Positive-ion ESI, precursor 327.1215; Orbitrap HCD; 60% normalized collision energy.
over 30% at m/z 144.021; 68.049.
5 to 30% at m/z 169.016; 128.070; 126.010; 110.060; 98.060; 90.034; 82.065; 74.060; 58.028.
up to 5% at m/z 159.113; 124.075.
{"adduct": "[M+H]+", "neutral_mass": "326.1146", "precursor_ion": "C14H20ClN4O3+", "fragments": "110.060 C6H8NO+, 82.065 C5H8N+, 68.049 C4H6N+", "formula": "C14H19ClN4O3", "rdbe": "7", "smiles": "CNC(=O)CC1CN(C(=O)NCc2ncccc2Cl)CC1O"}
